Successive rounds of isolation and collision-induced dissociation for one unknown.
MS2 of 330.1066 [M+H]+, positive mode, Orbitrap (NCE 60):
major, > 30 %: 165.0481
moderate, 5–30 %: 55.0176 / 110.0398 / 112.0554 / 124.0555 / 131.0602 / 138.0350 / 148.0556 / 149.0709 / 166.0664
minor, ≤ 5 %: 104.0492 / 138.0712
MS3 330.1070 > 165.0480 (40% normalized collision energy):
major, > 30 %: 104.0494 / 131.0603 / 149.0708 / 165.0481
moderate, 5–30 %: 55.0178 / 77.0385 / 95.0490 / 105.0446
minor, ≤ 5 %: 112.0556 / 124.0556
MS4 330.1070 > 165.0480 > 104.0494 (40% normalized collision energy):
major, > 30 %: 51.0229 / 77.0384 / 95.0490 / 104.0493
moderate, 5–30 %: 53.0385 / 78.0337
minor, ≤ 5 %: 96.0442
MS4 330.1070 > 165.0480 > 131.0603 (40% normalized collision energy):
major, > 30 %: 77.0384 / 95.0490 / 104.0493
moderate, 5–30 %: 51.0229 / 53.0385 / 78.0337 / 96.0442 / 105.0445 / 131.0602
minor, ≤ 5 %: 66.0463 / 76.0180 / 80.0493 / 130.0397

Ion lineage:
C17H17FN3OS+ -(C9H8FNO)-> C8H9N2S+ -(CH3NS)-> C7H6N+
C17H17FN3OS+ -(C9H8FNO)-> C8H9N2S+ -(H2S)-> C8H7N2+
{"formula": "C17H16FN3OS", "smiles": "Cc1cc(C)c(C#N)c(SCCC(=O)Nc2ccc(F)cc2)n1", "name": "3-[(3-cyano-4,6-dimethyl-2-pyridinyl)sulfanyl]-N-(4-fluorophenyl)propanamide"}
